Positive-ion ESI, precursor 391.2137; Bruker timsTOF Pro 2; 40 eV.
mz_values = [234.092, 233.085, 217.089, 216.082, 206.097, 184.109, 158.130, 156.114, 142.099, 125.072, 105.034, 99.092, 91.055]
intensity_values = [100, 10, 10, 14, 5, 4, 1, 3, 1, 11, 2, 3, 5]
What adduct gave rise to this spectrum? [M+H]+. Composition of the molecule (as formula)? C23H26N4O2. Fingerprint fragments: 91.055 = benzyl/tropylium. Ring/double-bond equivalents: 13. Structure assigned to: 2-[4-(1-benzyl-1H-indole-2-carbonyl)piperazin-1-yl]-N-methylacetamide. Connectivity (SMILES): CNC(=O)CN1CCN(C(=O)c2cc3ccccc3n2Cc2ccccc2)CC1.
